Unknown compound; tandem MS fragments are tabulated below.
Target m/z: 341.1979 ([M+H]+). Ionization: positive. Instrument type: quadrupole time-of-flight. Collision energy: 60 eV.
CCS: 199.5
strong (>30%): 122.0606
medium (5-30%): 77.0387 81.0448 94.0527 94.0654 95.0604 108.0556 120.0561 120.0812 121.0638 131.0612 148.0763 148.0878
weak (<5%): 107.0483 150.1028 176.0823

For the [M+H]+ case the neutral comes to 341.1979 - 1.0073 = 340.1906 Da.
Of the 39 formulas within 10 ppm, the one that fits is C19H24N4O2 (+2.1 ppm, RDBE 10).
Going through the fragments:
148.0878 C8H10N3+, loss of C11H15NO2
148.0763 C9H10NO+, loss of C10H15N3O
122.0606 C7H8NO+, loss of C12H17N3O
120.0812 C8H10N+, loss of C11H15N3O2
120.0561 C6H6N3+, loss of C13H19NO2
108.0556 C5H6N3+, loss of C14H19NO2
94.0654 C6H8N+, loss of C13H17N3O2
81.0448 C4H5N2+, loss of C15H20N2O2
77.0387 C6H5+, loss of C13H20N4O2; phenyl
Each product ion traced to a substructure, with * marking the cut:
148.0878 *c1ccc(N2CCCC2)nn1
122.0606 *Nc1ccc(O*)cc1C
81.0448 *c1ccc(*)nn1
This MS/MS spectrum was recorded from n1nc(C(=O)Nc2ccc(OC(C)C)cc2C)ccc1N1CCCC1, which has the formula C19H24N4O2.
